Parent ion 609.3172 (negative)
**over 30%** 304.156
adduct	[2M-H]-
formula	C17H23NO4
instrument	Bruker timsTOF Pro 2
collision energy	20 eV
ccs	249.1
